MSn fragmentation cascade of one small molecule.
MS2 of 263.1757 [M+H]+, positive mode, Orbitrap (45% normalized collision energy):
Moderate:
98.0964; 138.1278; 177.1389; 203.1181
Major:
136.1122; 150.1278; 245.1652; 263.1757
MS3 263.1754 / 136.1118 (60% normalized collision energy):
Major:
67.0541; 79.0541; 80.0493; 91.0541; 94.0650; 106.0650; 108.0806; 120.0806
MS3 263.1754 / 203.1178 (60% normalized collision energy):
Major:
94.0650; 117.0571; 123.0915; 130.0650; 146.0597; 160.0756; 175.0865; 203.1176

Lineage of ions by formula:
C15H23N2O2+, minus C6H9NO2 gives C9H14N+
C15H23N2O2+, minus C3H8O gives C12H15N2O+
Formula: C15H22N2O2
Np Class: Alkaloids / Lysine alkaloids / Quinolizidine alkaloids
Name: Oxysophocarpine
Smiles: N12CC3CCC[N+]4([O-])CCCC(C1CC=CC2=O)C34
